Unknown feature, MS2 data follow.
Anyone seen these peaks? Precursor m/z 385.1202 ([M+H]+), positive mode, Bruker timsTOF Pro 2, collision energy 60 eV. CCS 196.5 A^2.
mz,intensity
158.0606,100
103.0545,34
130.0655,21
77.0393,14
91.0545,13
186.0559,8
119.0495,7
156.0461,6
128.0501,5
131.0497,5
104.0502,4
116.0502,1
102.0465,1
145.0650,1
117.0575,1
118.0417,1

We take [M+H]+, so the intact neutral weighs 385.1202 - 1.0073 = 384.1129 Da.
Formula: C20H17FN2O5, +2.0 ppm, RDBE 13 (one of 160 candidates at 10 ppm).
Here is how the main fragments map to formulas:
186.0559 C8H9FNO3+, loss of C12H9NO2
158.0606 C10H8NO+, loss of C10H10FNO4
130.0655 C9H8N+, loss of C11H10FNO5
103.0545 C8H7+, loss of C12H11FN2O5
91.0545 C7H7+, loss of C13H11FN2O5; benzyl/tropylium
The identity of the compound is COc1cc(OC)c(NC(=O)c2cc(-c3ccc4c(c3)CCO4)no2)cc1F, formula C20H17FN2O5.
